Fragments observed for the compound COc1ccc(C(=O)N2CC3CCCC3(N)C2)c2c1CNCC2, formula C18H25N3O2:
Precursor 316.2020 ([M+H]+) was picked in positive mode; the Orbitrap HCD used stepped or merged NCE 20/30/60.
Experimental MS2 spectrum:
{"peaks": [[190.0863,1.000,"C11H12NO2+"],[161.0594,0.760,"C10H9O2+"],[316.2021,0.128,"C18H26N3O2+"],[133.0644,0.099,"C9H9O+"],[103.0538,0.036,"C8H7+"],[105.0695,0.031,"C8H9+"],[79.0539,0.024,"C6H7+"]]}
